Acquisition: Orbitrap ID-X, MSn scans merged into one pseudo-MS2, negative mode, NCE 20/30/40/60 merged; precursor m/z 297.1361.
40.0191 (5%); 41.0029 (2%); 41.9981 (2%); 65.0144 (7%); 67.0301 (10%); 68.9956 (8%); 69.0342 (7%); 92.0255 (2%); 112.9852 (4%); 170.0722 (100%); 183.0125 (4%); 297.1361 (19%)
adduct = [M-H]-
neutral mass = 298.1430
formula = C16H18N4O2
precursor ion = C16H17N4O2-
fragments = 170.0722 C10H8N3-, 69.0342 C4H5O-, 67.0301 C3H3N2-
diagnostic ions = 41.9981 = cyanate
smiles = NC(=O)C1(O)CCN(c2ccnc(-c3ccccc3)n2)CC1
name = 4-hydroxy-1-(2-phenylpyrimidin-4-yl)piperidine-4-carboxamide
